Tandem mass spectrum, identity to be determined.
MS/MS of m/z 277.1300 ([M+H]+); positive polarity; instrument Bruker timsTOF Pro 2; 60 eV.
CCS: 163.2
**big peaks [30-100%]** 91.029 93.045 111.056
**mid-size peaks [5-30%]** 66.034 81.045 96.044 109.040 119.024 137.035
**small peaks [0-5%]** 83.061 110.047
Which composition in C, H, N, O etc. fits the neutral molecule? C13H16N4O3
Give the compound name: 1-(2-ethoxypyridin-3-yl)-3-[(3-methyl-1,2-oxazol-5-yl)methyl]urea
Please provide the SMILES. CCOc1ncccc1NC(=O)NCc1cc(C)no1
